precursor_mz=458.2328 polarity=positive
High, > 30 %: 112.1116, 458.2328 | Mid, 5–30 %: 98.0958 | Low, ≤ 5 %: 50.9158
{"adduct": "[M+H]+", "formula": "C29H31NO4", "class": "Hydroxyflavonoids", "groups": "phenol; tertiary amine; benzene ring; piperidine", "name": "rac-Acolbifene", "smiles": "CC1=C(c2ccc(O)cc2)C(c2ccc(OCCN3CCCCC3)cc2)Oc2cc(O)ccc21", "instrument": "Orbitrap ID-X", "collision_energy": "NCE 20"}
